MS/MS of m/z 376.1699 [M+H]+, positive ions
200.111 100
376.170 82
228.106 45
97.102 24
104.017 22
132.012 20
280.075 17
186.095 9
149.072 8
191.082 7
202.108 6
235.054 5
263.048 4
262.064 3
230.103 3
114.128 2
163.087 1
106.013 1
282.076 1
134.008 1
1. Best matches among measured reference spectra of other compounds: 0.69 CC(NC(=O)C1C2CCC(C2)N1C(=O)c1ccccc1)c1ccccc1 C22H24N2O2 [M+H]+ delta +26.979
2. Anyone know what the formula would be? C19H25N3O3S
3. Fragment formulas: 280.075 C12H14N3O3S+, 235.054 C11H11N2O2S+, 200.111 C10H18NOS+, 191.082 C10H11N2O2+, 186.095 C9H16NOS+, 149.072 C8H9N2O+, 104.017 C3H6NOS+, 97.102 C7H13+
4. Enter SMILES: COc1cccc(-c2noc(CSCC(=O)NC3CCCCC3C)n2)c1
5. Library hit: 2-({[3-(3-methoxyphenyl)-1,2,4-oxadiazol-5-yl]methyl}sulfanyl)-N-(2-methylcyclohexyl)acetamide
6. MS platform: Bruker timsTOF Pro 2
7. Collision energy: 20 eV
8. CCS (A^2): 192.1
